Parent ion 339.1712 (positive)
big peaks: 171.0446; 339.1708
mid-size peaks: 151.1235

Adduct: [M+H]+
Formula: C20H22N2O3
Precursor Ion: C20H23N2O3+
Groups: amide, lactam, benzene ring, piperidine, furan
Smiles: O=C(c1cccc(-c2ccoc2)c1)N1CCC(N2CCCC2=O)CC1
Instrument: Bruker timsTOF Pro 2
Collision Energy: 20 eV
Ccs: 182.9
